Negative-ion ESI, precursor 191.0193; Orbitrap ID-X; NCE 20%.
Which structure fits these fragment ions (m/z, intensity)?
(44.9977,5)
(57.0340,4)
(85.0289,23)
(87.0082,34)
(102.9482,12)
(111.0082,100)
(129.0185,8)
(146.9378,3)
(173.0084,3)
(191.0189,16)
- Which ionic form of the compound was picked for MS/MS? [M-H]-
- what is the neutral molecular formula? C6H8O7
- Assigned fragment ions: 129.0185 C5H5O4-, 111.0082 C5H3O3-, 87.0082 C3H3O3-, 85.0289 C4H5O2-, 44.9977 CHO2-
- What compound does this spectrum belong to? citric acid
- Give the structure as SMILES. O=C(O)CC(O)(CC(=O)O)C(=O)O
